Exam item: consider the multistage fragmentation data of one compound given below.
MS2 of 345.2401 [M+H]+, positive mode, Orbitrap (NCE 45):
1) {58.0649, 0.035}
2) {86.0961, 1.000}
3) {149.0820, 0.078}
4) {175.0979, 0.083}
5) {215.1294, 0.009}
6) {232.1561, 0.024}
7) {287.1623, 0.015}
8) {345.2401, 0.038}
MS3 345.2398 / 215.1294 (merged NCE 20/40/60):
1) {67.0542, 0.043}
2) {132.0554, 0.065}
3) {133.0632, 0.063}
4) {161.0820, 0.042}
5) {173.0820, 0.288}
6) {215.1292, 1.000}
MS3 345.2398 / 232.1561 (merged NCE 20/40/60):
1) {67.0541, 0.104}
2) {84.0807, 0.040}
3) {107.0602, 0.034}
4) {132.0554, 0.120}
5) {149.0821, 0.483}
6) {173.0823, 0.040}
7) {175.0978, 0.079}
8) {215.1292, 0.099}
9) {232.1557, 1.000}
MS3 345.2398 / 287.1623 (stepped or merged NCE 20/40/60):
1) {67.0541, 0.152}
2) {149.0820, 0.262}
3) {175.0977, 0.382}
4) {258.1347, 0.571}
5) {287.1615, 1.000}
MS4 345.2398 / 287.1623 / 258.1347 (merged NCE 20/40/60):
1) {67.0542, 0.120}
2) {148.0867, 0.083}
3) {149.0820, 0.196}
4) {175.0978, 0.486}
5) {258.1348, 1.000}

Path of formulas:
C18H29N6O+, minus C6H14N2O gives C12H15N4+
C18H29N6O+, minus C6H11NO gives C12H18N5+
C18H29N6O+, minus C4H10 gives C14H19N6O+, minus CH3N gives C13H16N5O+
1. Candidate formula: C18H28N6O
2. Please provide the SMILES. CCN(CC)CC(=O)NCC1CC(Nc2ncnc3cc(C)[nH]c23)C1
